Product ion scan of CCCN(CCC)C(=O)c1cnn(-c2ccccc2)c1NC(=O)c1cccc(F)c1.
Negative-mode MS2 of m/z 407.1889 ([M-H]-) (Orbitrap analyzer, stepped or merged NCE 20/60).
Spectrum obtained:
#m/z	I
407.187	100
95.029	58
93.034	30
75.023	16
141.045	16
41.998	15
65.014	11
306.066	10
65.998	10
184.050	10
210.029	9
180.082	9
139.019	9
255.123	9
